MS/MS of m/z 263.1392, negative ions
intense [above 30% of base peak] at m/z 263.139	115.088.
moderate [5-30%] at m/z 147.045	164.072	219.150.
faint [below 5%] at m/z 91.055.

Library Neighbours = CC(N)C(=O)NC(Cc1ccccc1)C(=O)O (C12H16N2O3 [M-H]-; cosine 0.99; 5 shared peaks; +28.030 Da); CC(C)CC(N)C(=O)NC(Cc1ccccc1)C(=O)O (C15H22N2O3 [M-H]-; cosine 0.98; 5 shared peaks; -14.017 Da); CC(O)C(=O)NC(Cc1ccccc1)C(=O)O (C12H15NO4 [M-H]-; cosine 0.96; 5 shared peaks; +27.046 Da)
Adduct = [M-H]-
Neutral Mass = 264.1474
Candidate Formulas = C9H21ClN6O (-0.2 ppm), C14H23ClF2 (+3.2 ppm), C14H20N2O3 (-3.5 ppm); 6 CHNOPSFCl formulas within 5 ppm
Formula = C14H20N2O3
Fragments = 219.150 C13H19N2O-; 164.072 C9H10NO2-; 147.045 C9H7O2-; 115.088 C5H11N2O-
Smiles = C(N)(C(=O)NC(Cc1ccccc1)C(=O)O)C(C)C
Name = H-val-phe-oh
Instrument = Orbitrap ID-X
Collision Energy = NCE 20%
